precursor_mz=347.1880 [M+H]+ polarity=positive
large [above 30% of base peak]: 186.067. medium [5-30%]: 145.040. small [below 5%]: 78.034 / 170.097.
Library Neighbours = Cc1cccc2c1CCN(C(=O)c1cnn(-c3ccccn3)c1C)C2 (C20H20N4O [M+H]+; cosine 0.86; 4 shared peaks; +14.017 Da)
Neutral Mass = 346.1794
Formula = C21H22N4O
Precursor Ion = C21H23N4O+
Fragments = 186.067 C10H8N3O+; 145.040 C8H5N2O+; 78.034 C5H4N+
Groups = amide; benzene ring; pyridine; pyrazole
Smiles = Cc1cc(C)c2c(c1)CCN(C(=O)c1cnn(-c3ccccn3)c1C)C2
Instrument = Bruker timsTOF Pro 2
Collision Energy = 40 eV
Ccs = 187.9
